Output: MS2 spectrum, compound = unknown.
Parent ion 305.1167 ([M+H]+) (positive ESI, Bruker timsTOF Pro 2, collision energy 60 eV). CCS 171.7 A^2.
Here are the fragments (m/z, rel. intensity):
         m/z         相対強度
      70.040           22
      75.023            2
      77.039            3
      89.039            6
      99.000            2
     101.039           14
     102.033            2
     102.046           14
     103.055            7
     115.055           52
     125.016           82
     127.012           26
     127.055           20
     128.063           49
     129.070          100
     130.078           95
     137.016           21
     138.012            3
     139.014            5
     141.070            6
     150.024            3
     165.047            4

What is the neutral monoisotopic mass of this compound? 304.1091. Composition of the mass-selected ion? C15H18ClN4O+. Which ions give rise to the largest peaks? 130.078 C10H10+, 129.070 C10H9+, 128.063 C10H8+, 125.016 C7H6Cl+, 115.055 C9H7+. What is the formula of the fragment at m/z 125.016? C7H6Cl+. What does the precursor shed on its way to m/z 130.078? C5H8ClN4O. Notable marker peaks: 125.016 = chlorobenzyl. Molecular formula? C15H17ClN4O. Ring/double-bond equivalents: 9. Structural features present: amide, benzene ring, aryl chloride. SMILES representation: CC(C(=O)NC1(c2ccccc2Cl)CCC1)n1cncn1.
